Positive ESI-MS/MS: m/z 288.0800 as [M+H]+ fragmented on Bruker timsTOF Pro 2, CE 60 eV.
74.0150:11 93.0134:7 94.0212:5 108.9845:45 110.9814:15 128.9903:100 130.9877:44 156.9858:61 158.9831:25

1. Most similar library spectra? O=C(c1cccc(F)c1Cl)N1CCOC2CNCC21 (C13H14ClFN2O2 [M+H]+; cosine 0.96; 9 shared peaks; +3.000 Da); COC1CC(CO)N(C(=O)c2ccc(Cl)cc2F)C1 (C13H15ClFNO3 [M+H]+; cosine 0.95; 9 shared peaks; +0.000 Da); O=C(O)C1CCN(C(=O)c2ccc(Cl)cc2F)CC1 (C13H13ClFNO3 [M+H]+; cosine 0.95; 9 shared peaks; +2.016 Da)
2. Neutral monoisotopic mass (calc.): 287.0724
3. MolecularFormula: C13H15ClFNO3
4. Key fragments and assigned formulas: 156.9858 C7H3ClFO+; 128.9903 C6H3ClF+; 108.9845 C6H2Cl+
5. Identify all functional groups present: carboxylic acid; amide; benzene ring; aryl fluoride; aryl chloride
6. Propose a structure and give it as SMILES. CC(C)CC(NC(=O)c1c(F)cccc1Cl)C(=O)O
